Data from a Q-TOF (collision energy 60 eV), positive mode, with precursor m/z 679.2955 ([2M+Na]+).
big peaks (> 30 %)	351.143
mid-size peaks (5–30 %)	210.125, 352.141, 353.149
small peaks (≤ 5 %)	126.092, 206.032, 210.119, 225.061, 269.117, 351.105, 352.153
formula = C17H20N4O3
smiles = Cc1nnc(C2CN(CCOc3ccccc3C#N)CC(C)O2)o1
